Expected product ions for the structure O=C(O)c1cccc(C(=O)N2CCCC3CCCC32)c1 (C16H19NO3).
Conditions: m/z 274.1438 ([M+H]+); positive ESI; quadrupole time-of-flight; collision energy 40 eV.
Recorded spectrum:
BEGIN PEAKS
67.055 : 51 <C5H7+>
81.070 : 31 <C6H9+>
109.102 : 37 <C8H13+>
121.029 : 254 <C7H5O2+>
149.024 : 999 <C8H5O3+>
166.050 : 34 <C8H8NO3+>
END PEAKS
Ion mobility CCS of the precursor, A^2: 166.1
